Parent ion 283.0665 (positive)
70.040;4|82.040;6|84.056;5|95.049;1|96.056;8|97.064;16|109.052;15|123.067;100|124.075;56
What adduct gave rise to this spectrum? [M+H]+
What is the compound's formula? C11H11FN4O2S
Structure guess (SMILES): C1CN(S(=O)(=O)c2ccc(F)cc2)c2ncnn2C1
MS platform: Bruker timsTOF Pro 2
Collision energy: 40 eV
CCS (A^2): 153.9
